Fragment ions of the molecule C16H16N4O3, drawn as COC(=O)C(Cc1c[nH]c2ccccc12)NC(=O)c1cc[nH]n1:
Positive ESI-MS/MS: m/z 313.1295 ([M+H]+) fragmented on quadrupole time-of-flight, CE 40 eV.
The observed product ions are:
- 95.0242 (100)
- 130.0654 (19)
- 132.0810 (15)
- 142.0657 (13)
- 159.0920 (34)
- 160.0759 (36)
- 170.0603 (25)
- 235.0984 (36)
